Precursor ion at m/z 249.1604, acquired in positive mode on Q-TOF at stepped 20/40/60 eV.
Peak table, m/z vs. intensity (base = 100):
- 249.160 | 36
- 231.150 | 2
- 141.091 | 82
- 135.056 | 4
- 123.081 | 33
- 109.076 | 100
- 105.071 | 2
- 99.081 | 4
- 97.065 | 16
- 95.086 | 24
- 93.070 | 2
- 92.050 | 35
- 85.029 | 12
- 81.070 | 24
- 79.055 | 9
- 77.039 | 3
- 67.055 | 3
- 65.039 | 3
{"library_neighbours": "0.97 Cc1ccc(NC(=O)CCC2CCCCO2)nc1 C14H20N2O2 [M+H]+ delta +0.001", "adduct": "[M+H]+", "neutral_mass": "248.1525", "formula": "C14H20N2O2", "fragments": "141.091 C8H13O2+, 123.081 C8H11O+, 109.076 C6H9N2+, 97.065 C6H9O+, 95.086 C7H11+, 92.050 C6H6N+, 85.029 C4H5O2+, 81.070 C6H9+", "rdbe": "6", "groups": "amide, pyridine", "smiles": "Cc1ccnc(NC(=O)CCC2CCCCO2)c1"}
